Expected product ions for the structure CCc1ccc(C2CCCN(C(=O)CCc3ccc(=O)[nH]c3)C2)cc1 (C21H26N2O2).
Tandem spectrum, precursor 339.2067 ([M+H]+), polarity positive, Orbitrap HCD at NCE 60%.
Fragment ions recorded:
70.065 18 C4H8N+
80.049 9 C5H6N+
84.080 23 C5H10N+
91.054 13 C7H7+
108.044 100 C6H6NO+
117.069 17 C9H9+
119.085 79 C9H11+
122.060 15 C7H8NO+
145.101 17 C11H13+
150.055 37 C8H8NO2+
160.075 9
172.075 29 C11H10NO+
